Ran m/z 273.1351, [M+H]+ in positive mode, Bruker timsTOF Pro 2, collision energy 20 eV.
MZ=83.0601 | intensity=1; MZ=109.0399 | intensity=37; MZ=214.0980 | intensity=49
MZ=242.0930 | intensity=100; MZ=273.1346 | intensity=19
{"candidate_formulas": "C14H16N4O2 (+1.8 ppm), C7H21FN6S2 (+9.2 ppm), C8H21ClN4O4 (+9.9 ppm); 20 CHNOPSFCl formulas within 10 ppm", "formula": "C14H16N4O2", "neutral_losses": "CH5N (methylamine) to 242.0930", "groups": "amide, benzene ring, pyrazole", "smiles": "CNC(=O)Cc1ccc(NC(=O)c2cnn(C)c2)cc1"}
